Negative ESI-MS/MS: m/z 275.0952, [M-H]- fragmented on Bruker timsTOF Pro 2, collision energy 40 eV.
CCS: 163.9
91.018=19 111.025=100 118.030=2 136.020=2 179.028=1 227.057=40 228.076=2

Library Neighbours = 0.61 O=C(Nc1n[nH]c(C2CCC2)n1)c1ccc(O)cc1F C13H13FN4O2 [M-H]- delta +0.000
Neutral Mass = 276.1023
Candidate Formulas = C13H13FN4O2 (+0.8 ppm), C15H17ClN2O (-1.7 ppm), C13H21FOS2 (+2.5 ppm), C15H16O5 (+9.8 ppm); 29 CHNOPSFCl formulas within 10 ppm
Formula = C13H13FN4O2
Precursor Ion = C13H12FN4O2-
Fragments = 227.057 C11H7N4O2-, 111.025 C6H4FO-, 91.018 C6H3O-
Smiles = O=C(Nc1nnc2n1CCCC2)c1c(O)cccc1F
